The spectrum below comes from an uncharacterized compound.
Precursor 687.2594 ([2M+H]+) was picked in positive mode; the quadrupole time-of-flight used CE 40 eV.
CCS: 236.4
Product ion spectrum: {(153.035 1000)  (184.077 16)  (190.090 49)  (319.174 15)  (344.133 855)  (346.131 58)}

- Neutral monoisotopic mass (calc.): 343.1254
- Deduce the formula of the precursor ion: C32H45F2N2O8S2+
- Identify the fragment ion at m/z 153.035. C8H6FO2+
- Proposed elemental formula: C16H22FNO4S
- How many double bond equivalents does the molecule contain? 6
- Substructure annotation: amide; sulfone; methoxy; benzene ring; aryl fluoride
- Suggested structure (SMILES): COc1cc(C(=O)N(C)C2CCCCC2S(C)(=O)=O)ccc1F
